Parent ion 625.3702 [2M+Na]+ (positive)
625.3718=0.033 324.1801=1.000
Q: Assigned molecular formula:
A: C16H23N5O
Q: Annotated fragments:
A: 324.1801 C16H23N5NaO+
Q: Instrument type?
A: Bruker timsTOF Pro 2
Q: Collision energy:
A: 20/40/60 eV combined
Q: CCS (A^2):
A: 261.4
